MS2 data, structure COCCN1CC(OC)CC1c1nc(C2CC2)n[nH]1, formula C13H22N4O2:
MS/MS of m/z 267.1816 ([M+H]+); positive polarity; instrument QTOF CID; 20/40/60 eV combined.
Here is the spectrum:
major (over 30%): 94.066,126.092,158.119,267.182. moderate (5 to 30%): 110.072,235.156. minor (up to 5%): 78.035,93.058.
